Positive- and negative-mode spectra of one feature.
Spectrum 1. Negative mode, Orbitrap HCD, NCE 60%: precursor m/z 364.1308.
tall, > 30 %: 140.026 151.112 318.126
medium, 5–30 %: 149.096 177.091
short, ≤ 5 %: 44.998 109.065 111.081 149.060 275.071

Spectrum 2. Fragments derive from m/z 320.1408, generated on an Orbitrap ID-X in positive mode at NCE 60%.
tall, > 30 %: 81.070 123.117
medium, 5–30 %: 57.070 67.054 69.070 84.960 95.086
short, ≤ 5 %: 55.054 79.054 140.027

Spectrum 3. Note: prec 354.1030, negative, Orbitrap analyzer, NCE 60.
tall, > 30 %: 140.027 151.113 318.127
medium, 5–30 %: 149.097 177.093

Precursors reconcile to 319.1326 from 364.1308 as [M+HCOO]-, 319.1335 from 320.1408 as [M+H]+, 319.1336 from 354.1030 as [M+Cl]-.
Which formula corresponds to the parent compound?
C18H22ClNO2
Peak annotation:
from the [M+Cl]- precursor, 318.127 C18H21ClNO2-, 177.093 C11H13O2-, 151.113 C10H15O-, 149.097 C10H13O-, 140.027 C7H7ClN-
Identity:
N-(3-chloro-4-methylphenyl)-4,7,7-trimethyl-3-oxobicyclo[2.2.1]heptane-1-carboxamide
Structure, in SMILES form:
Cc1ccc(NC(=O)C23CCC(C)(C(=O)C2)C3(C)C)cc1Cl
